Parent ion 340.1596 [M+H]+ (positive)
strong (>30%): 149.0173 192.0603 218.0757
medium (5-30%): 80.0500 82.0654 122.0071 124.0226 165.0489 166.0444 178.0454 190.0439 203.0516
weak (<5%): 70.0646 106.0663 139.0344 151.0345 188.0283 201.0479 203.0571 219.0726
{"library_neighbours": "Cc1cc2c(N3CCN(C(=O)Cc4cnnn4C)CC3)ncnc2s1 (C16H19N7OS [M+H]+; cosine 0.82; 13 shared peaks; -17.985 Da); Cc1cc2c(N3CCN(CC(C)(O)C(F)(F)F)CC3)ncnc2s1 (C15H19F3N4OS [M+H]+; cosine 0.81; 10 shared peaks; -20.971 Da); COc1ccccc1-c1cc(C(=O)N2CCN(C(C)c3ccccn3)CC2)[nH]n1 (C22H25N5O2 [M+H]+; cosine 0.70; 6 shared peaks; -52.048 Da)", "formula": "C18H21N5S", "groups": "tertiary amine, pyridine, piperazine, thiophene, pyrimidine", "smiles": "Cc1cc2c(N3CCN(CCc4ccccn4)CC3)ncnc2s1", "instrument": "Bruker timsTOF Pro 2", "collision_energy": "60 eV", "ccs": "185.1"}
